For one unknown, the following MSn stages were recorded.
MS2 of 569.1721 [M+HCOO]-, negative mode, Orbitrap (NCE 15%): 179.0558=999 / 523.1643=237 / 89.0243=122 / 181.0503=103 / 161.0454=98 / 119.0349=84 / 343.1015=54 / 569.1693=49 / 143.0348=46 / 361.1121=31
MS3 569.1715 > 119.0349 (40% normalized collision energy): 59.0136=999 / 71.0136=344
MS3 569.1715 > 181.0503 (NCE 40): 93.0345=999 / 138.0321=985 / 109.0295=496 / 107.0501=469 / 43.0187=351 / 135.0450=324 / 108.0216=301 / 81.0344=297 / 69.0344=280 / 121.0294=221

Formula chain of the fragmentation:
C22H33O17- -(C18H26O13)-> C4H7O4-
C22H33O17- -(C13H24O13)-> C9H9O4-
Formula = C21H32O15
Class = Lipids and lipid-like molecules > Prenol lipids > Terpene glycosides
Smiles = OCC1=CC(O)C2(OC3OC(CO)C(O)C(O)C3O)C=COC(OC3OC(CO)C(O)C(O)C3O)C12
Name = Melittoside
